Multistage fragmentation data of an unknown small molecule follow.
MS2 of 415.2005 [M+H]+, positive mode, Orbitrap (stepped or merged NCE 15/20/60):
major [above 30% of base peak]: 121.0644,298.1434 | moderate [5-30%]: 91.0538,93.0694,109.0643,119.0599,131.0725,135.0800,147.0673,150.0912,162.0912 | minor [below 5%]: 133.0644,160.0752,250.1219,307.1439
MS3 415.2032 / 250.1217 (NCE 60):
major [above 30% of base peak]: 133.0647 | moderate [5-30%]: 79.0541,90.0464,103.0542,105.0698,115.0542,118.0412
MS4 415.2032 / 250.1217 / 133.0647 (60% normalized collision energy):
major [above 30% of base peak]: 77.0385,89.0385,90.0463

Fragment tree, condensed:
C26H27N2O3+, minus C9H11NO2 gives C17H16NO+, minus C8H7N gives C9H9O+
formula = C26H26N2O3
smiles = COc1ccc(C(CNC(=O)COc2cccc(C)c2)c2c[nH]c3ccccc23)cc1
